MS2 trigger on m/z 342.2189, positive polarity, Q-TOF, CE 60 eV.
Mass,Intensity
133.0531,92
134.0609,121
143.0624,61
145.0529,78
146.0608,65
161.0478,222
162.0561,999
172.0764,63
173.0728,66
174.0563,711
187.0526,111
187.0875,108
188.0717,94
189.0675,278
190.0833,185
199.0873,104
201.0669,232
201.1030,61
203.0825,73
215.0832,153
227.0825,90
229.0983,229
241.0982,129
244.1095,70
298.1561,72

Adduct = [M+H]+
Candidate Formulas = C20H27N3O2 (+3.8 ppm), C17H31N3O2S (-6.1 ppm), C13H32FN5S2 (+9.7 ppm); 27 CHNOPSFCl formulas within 10 ppm
Formula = C20H27N3O2
Groups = tertiary amine; benzene ring; pyridine; pyrrolidine
Smiles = c1c(OCC)c(OCC)cc2c(N3CC4CN(C)CC4C3)ccnc12
